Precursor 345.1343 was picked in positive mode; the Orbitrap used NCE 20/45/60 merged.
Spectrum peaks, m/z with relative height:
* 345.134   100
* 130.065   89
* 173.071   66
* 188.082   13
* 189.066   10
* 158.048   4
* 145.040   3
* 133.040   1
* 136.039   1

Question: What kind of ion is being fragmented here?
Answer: [M+H]+
Question: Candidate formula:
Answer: C20H16N4O2
Question: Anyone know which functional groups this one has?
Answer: benzene ring; indole
Question: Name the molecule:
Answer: 2-ETHYL-5-{5-[(1H-INDOL-3-YL)METHYL]-1,2,4-OXADIAZOL-3-YL}-1,3-BENZOXAZOLE
Question: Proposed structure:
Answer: CCc1nc2cc(-c3noc(Cc4c[nH]c5ccccc45)n3)ccc2o1
